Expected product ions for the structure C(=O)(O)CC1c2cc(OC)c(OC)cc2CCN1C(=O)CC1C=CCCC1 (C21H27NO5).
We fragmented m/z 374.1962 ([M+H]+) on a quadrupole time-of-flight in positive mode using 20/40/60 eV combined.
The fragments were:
strong (>30%): 374.1969 234.1129 192.1024
medium (5-30%): 356.1862 314.1756 252.1232 217.0883 208.1335 191.1065 189.0916 177.0790 175.0774 174.0676 165.0914 161.0861 148.0760 95.0857 81.0700
CCS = 193.5
